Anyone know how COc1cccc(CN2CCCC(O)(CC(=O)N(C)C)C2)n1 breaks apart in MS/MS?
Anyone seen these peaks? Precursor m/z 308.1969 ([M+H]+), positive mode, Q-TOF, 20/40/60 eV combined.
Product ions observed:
77.039:103
94.066:170
96.081:330
122.060:551
124.076:79
151.087:119
152.106:137
217.134:710
221.129:69
245.129:137
290.187:809
308.198:999
CCS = 172.3
